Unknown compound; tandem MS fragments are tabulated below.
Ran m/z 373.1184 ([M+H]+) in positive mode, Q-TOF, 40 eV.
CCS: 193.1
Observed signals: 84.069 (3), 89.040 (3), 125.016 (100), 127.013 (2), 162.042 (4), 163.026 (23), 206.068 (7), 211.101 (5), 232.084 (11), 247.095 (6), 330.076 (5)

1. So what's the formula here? C17H17ClN6O2
2. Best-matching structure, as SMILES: C(=O)(c1n[nH]c2c(=O)[nH]cnc12)N1CCN(Cc2cccc(Cl)c2)CC1
